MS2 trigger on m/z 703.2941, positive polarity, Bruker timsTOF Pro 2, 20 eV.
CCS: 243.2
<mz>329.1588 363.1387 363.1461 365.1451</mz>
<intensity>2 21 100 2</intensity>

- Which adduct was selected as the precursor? [2M+Na]+
- Best-fit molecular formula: C18H20N4O3
- Unsaturation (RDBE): 11
